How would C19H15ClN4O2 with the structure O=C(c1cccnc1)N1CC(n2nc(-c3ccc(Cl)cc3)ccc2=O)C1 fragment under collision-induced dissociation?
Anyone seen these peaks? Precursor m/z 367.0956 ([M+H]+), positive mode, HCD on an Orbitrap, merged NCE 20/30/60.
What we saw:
57.0334 (66)
78.0337 (201) C5H4N+
80.0493 (52) C5H6N+
105.0445 (119) C6H5N2+
106.0286 (332) C6H4NO+
107.0602 (59) C6H7N2+
108.0442 (64) C6H6NO+
133.0759 (95) C8H9N2+
135.0551 (260) C7H7N2O+
143.0602 (68) C9H7N2+
149.0151 (85)
161.0708 (999) C9H9N2O+
207.0320 (167) C10H8ClN2O+
245.0476 (128) C13H10ClN2O+
263.0581 (654)
367.0949 (767) C19H16ClN4O2+
